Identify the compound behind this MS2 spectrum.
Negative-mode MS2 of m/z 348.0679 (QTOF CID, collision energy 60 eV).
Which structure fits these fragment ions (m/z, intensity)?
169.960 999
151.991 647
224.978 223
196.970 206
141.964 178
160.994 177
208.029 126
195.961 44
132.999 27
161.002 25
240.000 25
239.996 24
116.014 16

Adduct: [M-H]-
Precursor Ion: C15H15ClN5OS-
Fragments: 224.978 C8H4ClN3OS-, 208.029 C9H7ClN3O-
Formula: C15H16ClN5OS
Smiles: COc1ccc(Cl)cc1-c1nnc(SCCc2ccnn2C)[nH]1
Name: 3-(5-chloro-2-methoxyphenyl)-5-{[2-(1-methyl-1H-pyrazol-5-yl)ethyl]sulfanyl}-4H-1,2,4-triazole
